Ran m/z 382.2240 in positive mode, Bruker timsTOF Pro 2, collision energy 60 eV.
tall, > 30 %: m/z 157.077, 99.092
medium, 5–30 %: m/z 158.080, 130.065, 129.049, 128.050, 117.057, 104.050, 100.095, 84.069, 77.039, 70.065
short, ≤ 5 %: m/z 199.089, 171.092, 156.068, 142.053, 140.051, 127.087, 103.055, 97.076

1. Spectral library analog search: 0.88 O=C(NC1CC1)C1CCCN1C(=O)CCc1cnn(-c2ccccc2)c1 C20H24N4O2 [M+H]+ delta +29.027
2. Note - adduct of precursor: [M+H]+
3. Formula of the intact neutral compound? C21H27N5O2
4. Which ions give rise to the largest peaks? 157.077 C10H9N2+, 156.068 C10H8N2+, 142.053 C9H6N2+, 128.050 C9H6N+, 99.092 C5H11N2+, 84.069 C4H8N2+, 77.039 C6H5+, 70.065 C4H8N+
5. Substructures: amide, tertiary amine, benzene ring, piperazine, pyrazole
6. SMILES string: O=C(CN1CCN(C(=O)CCc2cnn(-c3ccccc3)c2)CC1)NC1CC1
